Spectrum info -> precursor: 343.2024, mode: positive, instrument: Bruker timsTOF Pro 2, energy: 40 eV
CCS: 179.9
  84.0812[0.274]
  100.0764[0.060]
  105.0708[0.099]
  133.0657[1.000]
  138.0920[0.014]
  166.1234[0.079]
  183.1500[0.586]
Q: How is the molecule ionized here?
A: [M+H]+
Q: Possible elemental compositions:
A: C20H26N2O3 (+2.3 ppm), C17H33ClF2S (-2.4 ppm), C10H24F2N8O3 (+3.4 ppm); 39 CHNOPSFCl formulas within 10 ppm
Q: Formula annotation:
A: C20H26N2O3
Q: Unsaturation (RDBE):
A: 9
Q: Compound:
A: 1'-(7-hydroxy-2,3-dihydro-1H-indene-1-carbonyl)-[1,4'-bipiperidin]-2-one
Q: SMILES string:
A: O=C(C1CCc2cccc(O)c21)N1CCC(N2CCCCC2=O)CC1
